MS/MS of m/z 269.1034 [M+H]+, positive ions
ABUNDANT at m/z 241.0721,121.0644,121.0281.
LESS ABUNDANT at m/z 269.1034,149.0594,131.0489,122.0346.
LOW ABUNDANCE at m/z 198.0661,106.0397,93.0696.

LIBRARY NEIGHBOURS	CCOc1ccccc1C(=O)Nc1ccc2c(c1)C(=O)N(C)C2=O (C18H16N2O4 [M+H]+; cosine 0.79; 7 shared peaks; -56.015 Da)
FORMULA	C14H12N4O2
NEUTRAL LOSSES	C2H4 (ethylene) to 241.0721
GROUPS	benzene ring; pyrimidine
SMILES	CCOc1ccccc1-c1nc(-c2ccncn2)no1
INSTRUMENT	Orbitrap ID-X
COLLISION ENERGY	30% (normalized)
